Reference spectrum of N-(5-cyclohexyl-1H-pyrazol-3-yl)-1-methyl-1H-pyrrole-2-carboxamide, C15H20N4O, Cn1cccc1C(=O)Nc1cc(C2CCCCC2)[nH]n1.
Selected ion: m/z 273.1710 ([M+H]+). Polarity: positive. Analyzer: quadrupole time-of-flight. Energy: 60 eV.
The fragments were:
m, 5–30 %: 78.0346 | s, > 30 %: 80.0501 108.0448
